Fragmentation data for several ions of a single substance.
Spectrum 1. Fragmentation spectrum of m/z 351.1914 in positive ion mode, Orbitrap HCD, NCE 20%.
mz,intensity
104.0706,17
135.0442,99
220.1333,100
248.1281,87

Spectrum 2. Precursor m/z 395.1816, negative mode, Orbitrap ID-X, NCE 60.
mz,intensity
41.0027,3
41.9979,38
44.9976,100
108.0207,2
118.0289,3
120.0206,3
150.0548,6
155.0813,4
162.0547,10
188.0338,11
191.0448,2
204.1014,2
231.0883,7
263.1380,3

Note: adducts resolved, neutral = 350.1841 from 351.1914 as [M+H]+; 350.1834 from 395.1816 as [M+HCOO]-.
formula	C18H26N2O5
fragments	from the [M+HCOO]- precursor, 188.0338 C10H6NO3-; 162.0547 C9H8NO2-; 150.0548 C8H8NO2-; 44.9976 CHO2-; 41.9979 CNO-
smiles	COC(=O)CCNC(=O)C(CC(C)C)NC(=O)c1ccc(OC)cc1
